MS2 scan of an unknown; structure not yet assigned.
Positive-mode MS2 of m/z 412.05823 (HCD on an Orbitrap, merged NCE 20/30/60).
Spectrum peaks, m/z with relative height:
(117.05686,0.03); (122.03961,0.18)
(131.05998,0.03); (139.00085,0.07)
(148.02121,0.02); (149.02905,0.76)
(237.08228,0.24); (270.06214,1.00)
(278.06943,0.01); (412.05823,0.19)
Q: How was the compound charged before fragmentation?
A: [M+H]+
Q: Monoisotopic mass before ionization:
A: 411.0511
Q: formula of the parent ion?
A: C20H15FN3O2S2+
Q: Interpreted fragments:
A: 270.06214 C15H11FN2S+
Q: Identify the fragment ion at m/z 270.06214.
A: C15H11FN2S+
Q: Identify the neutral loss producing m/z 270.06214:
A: C5H4NO2S
Q: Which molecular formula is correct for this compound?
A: C20H14FN3O2S2
Q: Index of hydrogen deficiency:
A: 15
Q: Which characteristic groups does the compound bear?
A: aniline nitrogen; sulfonamide; benzene ring; pyridine; thiazole; aryl fluoride
Q: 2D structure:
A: O=S(=O)(Nc1ccccc1-c1csc(-c2ccccc2F)n1)c1cccnc1
